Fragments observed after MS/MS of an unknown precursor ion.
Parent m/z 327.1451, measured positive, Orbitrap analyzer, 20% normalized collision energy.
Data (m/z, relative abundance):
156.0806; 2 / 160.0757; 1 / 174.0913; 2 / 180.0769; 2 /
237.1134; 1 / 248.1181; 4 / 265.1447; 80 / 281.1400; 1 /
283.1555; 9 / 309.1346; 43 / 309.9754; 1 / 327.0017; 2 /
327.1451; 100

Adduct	[M+H]+
Neutral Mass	326.1379
Precursor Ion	C17H19N4O3+
Fragments	309.1346 C17H17N4O2+, 283.1555 C16H19N4O+, 265.1447 C16H17N4+
Neutral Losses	H2O (water) to 309.1346, CO2 (carbon dioxide) to 283.1555
Formula	C17H18N4O3
Rdbe	11
Groups	carboxylic acid; ketone; aniline nitrogen; pyridine; piperidine; pyrimidine
Smiles	Cc1cc(C(=O)O)nc(N2CCCC(C(=O)c3ccccn3)C2)n1
